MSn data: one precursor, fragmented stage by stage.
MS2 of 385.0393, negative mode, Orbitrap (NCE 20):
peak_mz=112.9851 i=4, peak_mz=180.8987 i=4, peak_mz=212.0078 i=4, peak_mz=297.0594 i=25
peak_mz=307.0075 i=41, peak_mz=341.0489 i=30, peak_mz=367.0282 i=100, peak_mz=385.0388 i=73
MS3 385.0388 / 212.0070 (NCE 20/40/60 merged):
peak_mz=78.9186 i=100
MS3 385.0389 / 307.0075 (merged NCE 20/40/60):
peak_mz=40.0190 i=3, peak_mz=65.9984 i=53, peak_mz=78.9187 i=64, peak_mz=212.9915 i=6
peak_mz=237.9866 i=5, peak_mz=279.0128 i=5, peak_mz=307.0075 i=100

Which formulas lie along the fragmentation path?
C15H18BrN2O5-, minus C6H7NO5 gives C9H11BrN-
C15H18BrN2O5-, minus C2H6O3 gives C13H12BrN2O2-
- How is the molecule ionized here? [M-H]-
- Composition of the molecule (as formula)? C15H19BrN2O5
- What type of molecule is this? Carboxylic acids and derivatives / Amino acids, peptides, and analogues
- Structure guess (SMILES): Cc1cc(C)c(NC(=O)CN(CC(=O)O)CC(=O)O)c(C)c1Br
- State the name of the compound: Mebrofenin
